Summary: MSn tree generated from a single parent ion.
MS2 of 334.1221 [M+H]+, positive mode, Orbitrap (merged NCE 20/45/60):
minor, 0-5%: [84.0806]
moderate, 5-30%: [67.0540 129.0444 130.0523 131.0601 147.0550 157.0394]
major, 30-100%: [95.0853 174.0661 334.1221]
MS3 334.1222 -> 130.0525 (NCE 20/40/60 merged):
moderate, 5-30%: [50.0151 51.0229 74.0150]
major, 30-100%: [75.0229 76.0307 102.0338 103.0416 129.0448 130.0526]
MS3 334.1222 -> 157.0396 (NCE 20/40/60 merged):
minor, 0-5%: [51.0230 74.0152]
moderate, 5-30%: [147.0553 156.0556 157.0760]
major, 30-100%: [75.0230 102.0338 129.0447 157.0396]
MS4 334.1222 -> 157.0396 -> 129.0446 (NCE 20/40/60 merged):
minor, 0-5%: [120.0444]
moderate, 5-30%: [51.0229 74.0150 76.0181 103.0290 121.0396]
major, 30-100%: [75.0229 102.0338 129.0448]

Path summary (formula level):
C16H20N3O3S+ -(C8H14NO3S)-> C8H6N2+
C16H20N3O3S+ -(C7H15NO2S)-> C9H5N2O+ -(CO)-> C8H5N2+
Molecular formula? C16H19N3O3S
Structure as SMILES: c1nccc2nccc(C(=O)NC3CCS(=O)(=O)C(C)(C)C3)c12
